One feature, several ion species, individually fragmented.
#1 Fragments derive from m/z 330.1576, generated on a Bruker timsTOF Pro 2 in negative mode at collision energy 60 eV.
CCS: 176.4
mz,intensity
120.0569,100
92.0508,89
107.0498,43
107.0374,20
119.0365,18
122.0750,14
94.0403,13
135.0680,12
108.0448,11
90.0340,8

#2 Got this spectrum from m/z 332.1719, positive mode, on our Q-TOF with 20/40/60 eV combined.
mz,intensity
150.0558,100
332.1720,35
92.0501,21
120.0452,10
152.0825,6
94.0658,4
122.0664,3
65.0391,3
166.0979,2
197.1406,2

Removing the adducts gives 331.1649 from 330.1576 as [M-H]-; 331.1646 from 332.1719 as [M+H]+.
1. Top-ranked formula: C16H21N5O3
2. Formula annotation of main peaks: from the [M-H]- precursor, 135.0680 C6H7N4-, 120.0569 C6H6N3-, 107.0498 C7H7O-, 94.0403 C4H4N3-, 92.0508 C6H6N-
3. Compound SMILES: COc1nc(C)ccc1C(=O)N(C)CC1OCCC1c1ncn[nH]1
